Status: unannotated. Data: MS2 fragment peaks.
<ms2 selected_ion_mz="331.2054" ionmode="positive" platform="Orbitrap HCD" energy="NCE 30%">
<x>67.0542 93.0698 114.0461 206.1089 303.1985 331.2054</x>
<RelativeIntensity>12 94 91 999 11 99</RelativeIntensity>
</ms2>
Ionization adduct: [M+H]+
What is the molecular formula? C17H23FN6
Key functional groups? aniline nitrogen; piperidine; pyrrolidine; pyrimidine; aryl fluoride
Top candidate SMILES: c1ncc(F)c(N2C3CCC2CC(n2cc(C(C)(C)C)nn2)C3)n1
